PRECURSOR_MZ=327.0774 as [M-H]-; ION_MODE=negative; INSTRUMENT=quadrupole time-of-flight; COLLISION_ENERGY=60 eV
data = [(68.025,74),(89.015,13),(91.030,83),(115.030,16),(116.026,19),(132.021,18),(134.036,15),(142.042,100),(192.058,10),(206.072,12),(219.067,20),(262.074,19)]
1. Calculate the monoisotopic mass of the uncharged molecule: 328.0839
2. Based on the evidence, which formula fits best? C15H13ClN6O
3. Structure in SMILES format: NC(=O)c1cnc(NCc2cccc(-n3cncn3)c2)c(Cl)c1
